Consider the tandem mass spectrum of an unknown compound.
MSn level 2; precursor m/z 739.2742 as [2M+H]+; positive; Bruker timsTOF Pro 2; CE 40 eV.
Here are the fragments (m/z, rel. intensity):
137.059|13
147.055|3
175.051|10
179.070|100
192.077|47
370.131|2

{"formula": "C19H19N3O5", "smiles": "COc1ccc(C(CC(=O)O)NC(=O)Cn2c(=O)[nH]c3ccccc32)cc1", "name": "3-(4-methoxyphenyl)-3-[2-(2-oxo-2,3-dihydro-1H-1,3-benzodiazol-1-yl)acetamido]propanoic acid"}
